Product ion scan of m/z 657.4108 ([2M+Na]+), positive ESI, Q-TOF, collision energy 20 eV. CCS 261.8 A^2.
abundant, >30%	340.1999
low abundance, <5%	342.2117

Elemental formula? C18H27N3O2. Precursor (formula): C36H54N6NaO4+.
